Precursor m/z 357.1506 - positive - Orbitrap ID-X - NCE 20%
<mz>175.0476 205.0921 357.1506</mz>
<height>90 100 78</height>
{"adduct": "[M+Na]+", "candidate_formulas": "C14H21F3N4O2 (-0.8 ppm), C15H25F2N2O2P (-2.4 ppm), C11H22N6O6 (+3.9 ppm), C11H22F4N4O3 (-4.3 ppm), C18H29Cl2F (-5.0 ppm); 18 CHNOPSFCl formulas within 5 ppm", "formula": "C14H21F3N4O2", "precursor_ion": "C14H21F3N4NaO2+", "fragments": "205.0921 C7H13F3N2Na+, 175.0476 C7H6F3N2+", "smiles": "CC(C)c1cc(NC(=O)N2CCN(CC(F)(F)F)C(C)C2)no1"}
